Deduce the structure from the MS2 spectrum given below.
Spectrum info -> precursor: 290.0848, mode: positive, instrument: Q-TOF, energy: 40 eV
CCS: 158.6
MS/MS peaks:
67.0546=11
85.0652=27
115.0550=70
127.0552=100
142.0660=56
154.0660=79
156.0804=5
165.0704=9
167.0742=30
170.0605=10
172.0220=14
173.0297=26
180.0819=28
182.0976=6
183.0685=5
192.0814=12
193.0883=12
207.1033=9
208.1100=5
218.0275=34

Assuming [M+H]+, what neutral mass results? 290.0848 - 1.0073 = 289.0775 Da.
Note: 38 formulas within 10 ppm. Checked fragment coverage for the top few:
C15H15NO3S +0.9 ppm, 100%
C9H16N5O2PS +4.5 ppm, 100%
C12H13F2NO5 +4.7 ppm, 96%
Fragment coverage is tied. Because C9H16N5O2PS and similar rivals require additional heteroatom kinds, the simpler C15H15NO3S is chosen (+0.9 ppm; RDBE 9).
Given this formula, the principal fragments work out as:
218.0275 C11H8NO2S+, loss of C4H8O
180.0819 C13H10N+, loss of C2H6O3S
154.0660 C11H8N+, loss of C4H8O3S
142.0660 C10H8N+, loss of C5H8O3S
127.0552 C10H7+, loss of C5H9NO3S
Bond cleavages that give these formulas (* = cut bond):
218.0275 *CN1c2cccc3cccc(c23)S1(=O)=O
127.0552 *c1cccc2cccc(*)c12
Spectrum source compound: O=S1(=O)c2cccc3cccc(c23)N1CC1CCCO1, C15H15NO3S.
Other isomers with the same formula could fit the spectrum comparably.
